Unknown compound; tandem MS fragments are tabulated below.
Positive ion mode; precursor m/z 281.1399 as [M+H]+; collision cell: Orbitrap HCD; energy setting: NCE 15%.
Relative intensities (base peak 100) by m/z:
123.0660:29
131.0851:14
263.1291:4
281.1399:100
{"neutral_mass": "280.1324", "fragments": "263.1291 C16H15N4+; 131.0851 C10H11+; 123.0660 C5H7N4+", "formula": "C16H16N4O", "rdbe": "11", "smiles": "Cn1cc(C#N)c(NC(=O)C2CCc3ccccc3C2)n1"}
